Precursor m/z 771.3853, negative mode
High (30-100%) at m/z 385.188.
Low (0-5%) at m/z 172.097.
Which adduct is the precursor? [2M-H]-
Formula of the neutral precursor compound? C20H26N4O4
Write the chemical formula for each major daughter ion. 385.188 C20H25N4O4-; 172.097 C8H14NO3-
Any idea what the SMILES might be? Cc1ccc(-n2nnc(CC(=O)N(CCC(=O)O)C3CCOCC3)c2C)cc1
Instrument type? Bruker timsTOF Pro 2
Which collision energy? 20 eV
Collision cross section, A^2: 267.7
